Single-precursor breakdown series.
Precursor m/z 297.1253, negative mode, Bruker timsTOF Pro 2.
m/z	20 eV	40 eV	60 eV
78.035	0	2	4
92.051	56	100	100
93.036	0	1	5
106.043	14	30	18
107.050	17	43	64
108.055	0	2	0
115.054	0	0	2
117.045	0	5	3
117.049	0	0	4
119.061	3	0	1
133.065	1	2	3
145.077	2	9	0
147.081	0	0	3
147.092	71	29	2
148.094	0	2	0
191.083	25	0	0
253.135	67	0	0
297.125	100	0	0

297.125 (C17H17N2O3-) is most intense at low collision energy but is overtaken by 92.051 (C6H6N-) at high collision energy.
ADDUCT: [M-H]-
FORMULA: C17H18N2O3
SMILES: CC1CN(Cc2ncccc2C(=O)O)Cc2ccccc2O1
NAME: 2-[(2-methyl-2,3,4,5-tetrahydro-1,4-benzoxazepin-4-yl)methyl]pyridine-3-carboxylic acid
